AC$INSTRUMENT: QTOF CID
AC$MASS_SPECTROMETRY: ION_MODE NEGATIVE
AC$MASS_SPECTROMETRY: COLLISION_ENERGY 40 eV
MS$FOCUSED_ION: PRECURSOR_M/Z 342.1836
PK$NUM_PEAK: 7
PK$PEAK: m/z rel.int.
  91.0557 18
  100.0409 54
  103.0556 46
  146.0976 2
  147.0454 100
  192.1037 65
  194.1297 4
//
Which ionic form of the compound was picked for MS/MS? [M-H]-. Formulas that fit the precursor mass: C10H30N7O2PS (-3.1 ppm), C19H25N3O3 (+3.7 ppm), C12H22FN9O2 (+8.2 ppm); 38 CHNOPSFCl formulas within 10 ppm. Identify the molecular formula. C19H25N3O3. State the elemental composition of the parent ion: C19H24N3O3-. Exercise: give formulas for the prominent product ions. 194.1297 C10H16N3O-, 192.1037 C11H14NO2-, 147.0454 C9H7O2-, 103.0556 C8H7-, 100.0409 C4H6NO2-, 91.0557 C7H7-. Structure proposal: CCN(C(=O)Cc1c(C)nn(C)c1C)C(Cc1ccccc1)C(=O)O.
